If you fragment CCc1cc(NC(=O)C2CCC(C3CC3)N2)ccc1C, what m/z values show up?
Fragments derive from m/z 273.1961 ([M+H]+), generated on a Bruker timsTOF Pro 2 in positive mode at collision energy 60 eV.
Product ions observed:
strong (>30%): 110.0971 [C7H12N+] 108.0812 [C7H10N+] 94.0656 [C6H8N+] 93.0579 [C6H7N+] 91.0550 [C7H7+] 80.0505 [C5H6N+] 77.0395 [C6H5+] 68.0505 [C4H6N+] 67.0553 [C5H7+]
medium (5-30%): 131.0737 [C9H9N+] 107.0736 [C7H9N+] 106.0654 [C7H8N+] 95.0727 [C6H9N+] 93.0706 [C7H9+] 82.0660 [C5H8N+] 81.0708 [C6H9+] 81.0584 [C5H7N+] 79.0549 [C6H7+] 69.0583 [C4H7N+] 65.0394 [C5H5+]
